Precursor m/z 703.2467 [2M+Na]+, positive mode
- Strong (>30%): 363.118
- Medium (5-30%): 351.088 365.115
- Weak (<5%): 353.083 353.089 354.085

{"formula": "C16H24N2O2S2", "instrument": "Bruker timsTOF Pro 2", "collision_energy": "20 eV", "ccs": "256.4"}
